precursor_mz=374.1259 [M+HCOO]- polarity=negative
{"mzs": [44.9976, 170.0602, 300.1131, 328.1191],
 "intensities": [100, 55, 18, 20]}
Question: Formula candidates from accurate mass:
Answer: C19H15N5O (+0.1 ppm), C13H22F3NO3S (+1.4 ppm), C19H23NS2 (+1.5 ppm), C16H24FNOS2 (-1.9 ppm), C16H16FN5O2 (-3.4 ppm); 23 CHNOPSFCl formulas within 5 ppm
Question: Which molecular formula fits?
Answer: C19H15N5O
Question: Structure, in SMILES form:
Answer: c1ccc(-n2cc(CNC(=O)c3cccc4ccccc34)nn2)cn1
Question: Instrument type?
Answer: Orbitrap ID-X
Question: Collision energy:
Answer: 15% (normalized)
